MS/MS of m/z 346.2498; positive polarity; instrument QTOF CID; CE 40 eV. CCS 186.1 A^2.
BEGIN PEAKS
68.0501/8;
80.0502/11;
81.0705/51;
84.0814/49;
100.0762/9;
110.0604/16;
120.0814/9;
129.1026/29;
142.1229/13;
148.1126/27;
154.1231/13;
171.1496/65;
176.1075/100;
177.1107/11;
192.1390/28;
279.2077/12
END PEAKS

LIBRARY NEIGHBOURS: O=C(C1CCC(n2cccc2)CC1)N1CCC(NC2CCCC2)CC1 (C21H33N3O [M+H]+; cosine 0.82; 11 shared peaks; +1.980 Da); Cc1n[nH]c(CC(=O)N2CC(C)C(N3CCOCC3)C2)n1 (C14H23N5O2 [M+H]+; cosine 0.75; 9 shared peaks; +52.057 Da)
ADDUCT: [M+H]+
NEUTRAL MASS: 345.2416
FORMULA: C20H31N3O2
FRAGMENTS: 176.1075 C11H14NO+; 171.1496 C9H19N2O+; 129.1026 C6H13N2O+; 84.0814 C5H10N+; 81.0705 C6H9+
SMILES: CC1CN(C(=O)C2CCC(n3cccc3)CC2)CC1N1CCOCC1
